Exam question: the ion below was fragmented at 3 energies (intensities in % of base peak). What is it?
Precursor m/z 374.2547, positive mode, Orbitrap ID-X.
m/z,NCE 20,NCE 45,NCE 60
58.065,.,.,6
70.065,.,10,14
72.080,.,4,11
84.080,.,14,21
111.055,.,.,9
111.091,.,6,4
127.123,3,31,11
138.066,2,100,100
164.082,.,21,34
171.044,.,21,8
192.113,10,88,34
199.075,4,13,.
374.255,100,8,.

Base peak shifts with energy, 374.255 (C20H32N5O2+) first, then 138.066 (C6H8N3O+) at the top of the ramp.
- Ion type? [M+H]+
- Give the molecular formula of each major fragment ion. 192.113 C10H14N3O+, 164.082 C8H10N3O+, 138.066 C6H8N3O+, 127.123 C7H15N2+, 84.080 C5H10N+, 72.080 C4H10N+, 70.065 C4H8N+
- Which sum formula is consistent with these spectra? C20H31N5O2
- Structure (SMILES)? C(C)N1CCN(CC#CCOC2CCN(c3nccn(C)c3=O)CC2)CC1
